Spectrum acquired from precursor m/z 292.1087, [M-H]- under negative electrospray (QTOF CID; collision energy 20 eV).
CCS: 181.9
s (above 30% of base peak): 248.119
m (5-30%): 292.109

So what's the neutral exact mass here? 293.1164. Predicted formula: C17H15N3O2. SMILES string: Cc1nn(C)cc1C=Cc1ccc2cc(C(=O)O)ccc2n1. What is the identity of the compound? 2-[2-(1,3-dimethyl-1H-pyrazol-4-yl)ethenyl]quinoline-6-carboxylic acid.
